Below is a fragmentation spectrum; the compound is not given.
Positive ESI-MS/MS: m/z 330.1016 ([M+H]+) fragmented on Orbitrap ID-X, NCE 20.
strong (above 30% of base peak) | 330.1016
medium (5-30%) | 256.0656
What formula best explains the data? C15H15N5O2S. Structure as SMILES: CCOC(=O)C(C)Sc1ccc2nnc(-c3cccnc3)n2n1.
